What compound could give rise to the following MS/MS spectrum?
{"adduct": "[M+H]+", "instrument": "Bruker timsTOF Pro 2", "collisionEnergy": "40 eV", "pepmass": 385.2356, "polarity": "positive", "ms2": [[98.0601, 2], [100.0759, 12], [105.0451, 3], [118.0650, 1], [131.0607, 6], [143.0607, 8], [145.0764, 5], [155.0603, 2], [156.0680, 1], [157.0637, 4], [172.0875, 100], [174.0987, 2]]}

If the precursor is [M+H]+, then M = 385.2356 - 1.0073 = 384.2283 Da.
Considering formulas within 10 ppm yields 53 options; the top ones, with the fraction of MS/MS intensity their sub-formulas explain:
C19H32F4O3 -1.1 ppm, 70%
C11H30FN10O2P +2.2 ppm, 80%
C20H28N6O2 +2.5 ppm, 97%
C15H26F2N10 -7.0 ppm, 89%
Consensus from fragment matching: C20H28N6O2 (+2.5 ppm error, RDBE 10).
Proposed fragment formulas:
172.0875 C10H10N3+, loss of C10H19N3O2
145.0764 C9H9N2+, loss of C11H20N4O2
143.0607 C9H7N2+, loss of C11H22N4O2
131.0607 C8H7N2+, loss of C12H22N4O2
105.0451 C6H5N2+, loss of C14H24N4O2
100.0759 C5H10NO+, loss of C15H19N5O; methylene-morpholinium
Product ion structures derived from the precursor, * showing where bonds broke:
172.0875 *Cc1cn(C)nc1-c1cccnc1
100.0759 *CN1CCOCC1
Best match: Cn1cc(CN2CCN(C(=O)CN3CCOCC3)CC2)c(-c2cccnc2)n1 [C20H28N6O2]
